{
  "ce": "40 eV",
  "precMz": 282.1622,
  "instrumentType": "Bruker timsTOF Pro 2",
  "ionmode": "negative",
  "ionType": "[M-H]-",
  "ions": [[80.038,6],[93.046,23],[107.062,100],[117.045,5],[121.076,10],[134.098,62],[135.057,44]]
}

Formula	C17H21N3O
Smiles	CCc1cc(NC(=O)C2CCc3cncn3C2)ccc1C
